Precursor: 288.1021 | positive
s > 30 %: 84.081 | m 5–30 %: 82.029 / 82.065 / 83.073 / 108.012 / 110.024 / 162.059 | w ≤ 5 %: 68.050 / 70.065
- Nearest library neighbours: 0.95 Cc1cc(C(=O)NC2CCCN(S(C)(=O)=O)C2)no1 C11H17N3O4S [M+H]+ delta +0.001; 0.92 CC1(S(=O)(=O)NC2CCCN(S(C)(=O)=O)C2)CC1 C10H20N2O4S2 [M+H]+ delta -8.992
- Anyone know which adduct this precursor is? [M+H]+
- Formulas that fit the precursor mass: C11H17N3O4S (+2.9 ppm), C9H14FN7OS (-5.7 ppm), C12H18NO5P (+8.9 ppm); 36 CHNOPSFCl formulas within 10 ppm
- Molecular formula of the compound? C11H17N3O4S
- Can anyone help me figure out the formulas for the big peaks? 162.059 C6H12NO2S+, 110.024 C5H4NO2+, 108.012 C2H6NO2S+, 84.081 C5H10N+, 83.073 C5H9N+
- Report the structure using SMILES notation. Cc1cc(C(=O)NC2CCCN(S(C)(=O)=O)C2)on1
- Instrument: Bruker timsTOF Pro 2
- Collision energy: 40 eV
- CCS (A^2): 161.8
